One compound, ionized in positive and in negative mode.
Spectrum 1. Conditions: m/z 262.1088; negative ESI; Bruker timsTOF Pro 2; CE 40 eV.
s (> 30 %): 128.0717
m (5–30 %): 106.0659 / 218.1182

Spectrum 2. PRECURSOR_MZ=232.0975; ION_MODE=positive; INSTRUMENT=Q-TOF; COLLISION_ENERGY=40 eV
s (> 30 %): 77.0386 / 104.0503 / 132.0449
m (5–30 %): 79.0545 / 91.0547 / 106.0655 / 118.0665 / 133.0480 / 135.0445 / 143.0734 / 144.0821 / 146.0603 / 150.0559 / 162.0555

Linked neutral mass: 263.1161 from 262.1088 as [M-H]-, 263.1164 from 232.0975 as [M+H-CH3OH]+
Formula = C14H17NO4
Fragments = from the [M+H-CH3OH]+ precursor, 150.0559 C8H8NO2+; 132.0449 C8H6NO+; 104.0503 C7H6N+; 79.0545 C6H7+; 77.0386 C6H5+
Smiles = COC(C(=O)Nc1ccc(C)c(C(=O)O)c1)C1CC1
Name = 5-(2-cyclopropyl-2-methoxyacetamido)-2-methylbenzoic acid
